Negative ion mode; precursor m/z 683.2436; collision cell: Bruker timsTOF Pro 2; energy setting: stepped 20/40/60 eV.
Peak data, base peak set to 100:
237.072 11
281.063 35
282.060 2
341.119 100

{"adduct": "[2M-H]-", "formula": "C15H22N2O5S", "rdbe": "6", "groups": "ester; amide; sulfonamide; benzene ring", "smiles": "O=C(CNC(=O)c1cccc(S(=O)(=O)NC(C)C)c1)OC(C)C"}
